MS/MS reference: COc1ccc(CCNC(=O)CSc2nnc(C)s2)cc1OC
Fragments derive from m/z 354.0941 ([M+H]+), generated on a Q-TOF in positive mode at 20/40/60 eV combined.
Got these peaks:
69.045	7
97.040	9
101.017	3
134.072	2
135.044	2
144.989	3
150.068	5
165.092	11
172.984	100
174.980	10
354.094	7
